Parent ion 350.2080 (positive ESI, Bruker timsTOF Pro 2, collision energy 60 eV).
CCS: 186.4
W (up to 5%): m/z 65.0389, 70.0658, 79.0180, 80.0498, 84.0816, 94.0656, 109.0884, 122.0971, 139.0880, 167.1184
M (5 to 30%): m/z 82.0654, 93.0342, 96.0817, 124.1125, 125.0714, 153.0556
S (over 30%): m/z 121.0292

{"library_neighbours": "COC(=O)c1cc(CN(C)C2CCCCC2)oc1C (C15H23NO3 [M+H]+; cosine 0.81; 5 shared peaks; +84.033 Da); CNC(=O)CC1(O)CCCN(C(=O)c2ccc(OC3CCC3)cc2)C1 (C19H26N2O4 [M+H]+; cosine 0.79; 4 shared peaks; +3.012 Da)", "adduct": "[M+H]+", "candidate_formulas": "C18H27N3O4 (+1.6 ppm), C12H28N7O3P (+4.6 ppm), C16H24FN7O (-5.5 ppm), C17H30F2NO2P (+7.2 ppm), C14H23N9O2 (+9.3 ppm); 29 CHNOPSFCl formulas within 10 ppm", "formula": "C18H27N3O4", "smiles": "C=CCN1CCC(NC(=O)N(C)Cc2cc(C(=O)OC)c(C)o2)CC1"}
